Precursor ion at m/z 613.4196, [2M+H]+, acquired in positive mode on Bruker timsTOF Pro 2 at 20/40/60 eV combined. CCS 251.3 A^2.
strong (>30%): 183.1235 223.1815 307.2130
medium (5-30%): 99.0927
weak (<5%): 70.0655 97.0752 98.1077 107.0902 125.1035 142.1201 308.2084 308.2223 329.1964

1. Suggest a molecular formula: C16H26N4O2
2. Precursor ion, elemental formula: C32H53N8O4+
3. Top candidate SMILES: Cc1nnc(CN2CCN(C(=O)CCC3CCCC3)CC2)o1
